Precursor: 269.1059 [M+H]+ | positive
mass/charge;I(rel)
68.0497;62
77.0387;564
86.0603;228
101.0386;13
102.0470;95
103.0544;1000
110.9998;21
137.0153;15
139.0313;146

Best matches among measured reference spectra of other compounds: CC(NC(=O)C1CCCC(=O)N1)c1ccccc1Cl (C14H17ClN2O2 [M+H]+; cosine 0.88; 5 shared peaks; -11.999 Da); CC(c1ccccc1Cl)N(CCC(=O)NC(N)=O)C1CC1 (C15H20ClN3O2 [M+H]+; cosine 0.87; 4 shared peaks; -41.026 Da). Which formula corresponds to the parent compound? C13H17ClN2O2. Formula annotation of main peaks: 103.0544 C8H7+, 86.0603 C4H8NO+, 77.0387 C6H5+. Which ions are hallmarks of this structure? 77.0387 = phenyl. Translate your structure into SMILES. CC(NC(=O)C1CC(O)CN1)c1ccc(Cl)cc1. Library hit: N-[1-(4-chlorophenyl)ethyl]-4-hydroxypyrrolidine-2-carboxamide. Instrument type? Bruker timsTOF Pro 2. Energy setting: 60 eV. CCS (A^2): 168.8.
